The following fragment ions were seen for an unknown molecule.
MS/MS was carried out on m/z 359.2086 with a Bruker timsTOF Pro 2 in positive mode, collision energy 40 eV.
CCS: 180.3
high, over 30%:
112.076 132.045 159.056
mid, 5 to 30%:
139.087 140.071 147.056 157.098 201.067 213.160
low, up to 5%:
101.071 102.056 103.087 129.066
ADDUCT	[M+H]+
FORMULA	C19H26N4O3
SMILES	CCN(CC(=O)NC(C)(C)C)C(=O)CCn1ncc(=O)c2ccccc21
NAME	N-[(tert-butylcarbamoyl)methyl]-N-ethyl-3-(4-oxo-1,4-dihydrocinnolin-1-yl)propanamide
